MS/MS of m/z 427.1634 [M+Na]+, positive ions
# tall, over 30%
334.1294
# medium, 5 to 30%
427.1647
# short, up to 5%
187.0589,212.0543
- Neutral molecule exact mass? 404.1736
- Elemental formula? C24H24N2O4
- Which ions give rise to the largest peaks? 334.1294 C18H19N2NaO3+
- What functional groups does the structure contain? amide; benzene ring; pyrrolidine; furan
- Identify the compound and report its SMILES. c1ccccc1OCc1ccc(CNC(=O)C2CCCN2C(=O)c2ccco2)cc1
- Proper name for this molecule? 1-(furan-2-carbonyl)-N-{[4-(phenoxymethyl)phenyl]methyl}pyrrolidine-2-carboxamide
- Instrument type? Bruker timsTOF Pro 2
- Collision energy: 40 eV
- Collision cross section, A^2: 189.7
